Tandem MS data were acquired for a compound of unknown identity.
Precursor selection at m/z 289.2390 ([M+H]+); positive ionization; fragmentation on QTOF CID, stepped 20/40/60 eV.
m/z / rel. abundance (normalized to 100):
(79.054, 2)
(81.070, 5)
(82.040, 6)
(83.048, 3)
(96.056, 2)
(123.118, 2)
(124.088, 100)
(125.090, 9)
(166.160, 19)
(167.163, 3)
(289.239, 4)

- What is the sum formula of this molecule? C17H28N4
- Write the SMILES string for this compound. c1(C(C)NCC2C(C)=CCCC2C)nnc2n1CCCC2
